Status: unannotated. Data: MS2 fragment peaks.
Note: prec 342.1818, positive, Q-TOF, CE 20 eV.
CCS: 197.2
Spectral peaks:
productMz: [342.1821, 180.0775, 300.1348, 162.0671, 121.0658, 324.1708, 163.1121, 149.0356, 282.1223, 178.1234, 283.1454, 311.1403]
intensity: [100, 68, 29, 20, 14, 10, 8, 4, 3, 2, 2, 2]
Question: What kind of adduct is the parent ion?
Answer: [M+H]+
Question: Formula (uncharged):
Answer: C19H23N3O3
Question: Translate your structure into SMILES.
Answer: CNC(=O)c1ccc(C(=O)NC(C)c2ccc(OC(C)C)cc2)cn1
